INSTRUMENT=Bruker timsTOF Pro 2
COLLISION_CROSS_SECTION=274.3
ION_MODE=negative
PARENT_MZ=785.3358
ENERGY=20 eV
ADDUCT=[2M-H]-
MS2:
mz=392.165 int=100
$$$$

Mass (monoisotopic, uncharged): 393.1722
Formula: C19H27N3O4S
